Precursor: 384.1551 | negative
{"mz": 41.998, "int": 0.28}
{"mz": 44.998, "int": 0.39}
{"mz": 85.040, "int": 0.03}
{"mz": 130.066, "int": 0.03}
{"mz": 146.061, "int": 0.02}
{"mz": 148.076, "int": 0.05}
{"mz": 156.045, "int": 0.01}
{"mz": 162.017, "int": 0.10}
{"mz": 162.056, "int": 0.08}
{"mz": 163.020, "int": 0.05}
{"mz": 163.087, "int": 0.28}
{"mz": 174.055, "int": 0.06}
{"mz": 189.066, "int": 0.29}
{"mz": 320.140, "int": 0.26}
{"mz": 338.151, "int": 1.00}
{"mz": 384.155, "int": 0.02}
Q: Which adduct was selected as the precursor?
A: [M+HCOO]-
Q: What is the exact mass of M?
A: 339.1583
Q: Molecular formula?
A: C19H21N3O3
Q: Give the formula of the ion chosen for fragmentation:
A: C20H22N3O5-
Q: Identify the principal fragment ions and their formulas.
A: 338.151 C19H20N3O3-; 189.066 C10H9N2O2-; 41.998 CNO-
Q: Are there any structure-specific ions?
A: 41.998 = cyanate
Q: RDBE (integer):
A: 11
Q: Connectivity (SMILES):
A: O=C(NCCNC(=O)c1ccccc1)NC1c2ccccc2CC1O
Q: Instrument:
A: Orbitrap ID-X
Q: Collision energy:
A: NCE 15/20/60 merged
